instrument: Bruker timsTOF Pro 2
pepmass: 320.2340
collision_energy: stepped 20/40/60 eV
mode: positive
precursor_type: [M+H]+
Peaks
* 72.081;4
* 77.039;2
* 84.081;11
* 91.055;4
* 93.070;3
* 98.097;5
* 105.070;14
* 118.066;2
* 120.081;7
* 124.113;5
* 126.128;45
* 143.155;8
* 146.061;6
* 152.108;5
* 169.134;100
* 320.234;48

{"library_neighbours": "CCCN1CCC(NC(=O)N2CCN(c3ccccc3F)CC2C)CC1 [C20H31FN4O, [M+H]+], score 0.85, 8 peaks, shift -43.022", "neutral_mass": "319.2260", "formula": "C18H29N3O2", "precursor_ion": "C18H30N3O2+", "fragments": "169.134 C9H17N2O+; 143.155 C8H19N2+; 126.128 C8H16N+; 105.070 C8H9+; 84.081 C5H10N+", "diagnostic_ions": "91.055 = benzyl/tropylium, 84.081 = tetrahydropyridinium (piperidine type)", "smiles": "CCCN1CCC(NC(=O)NCc2ccccc2COC)CC1"}
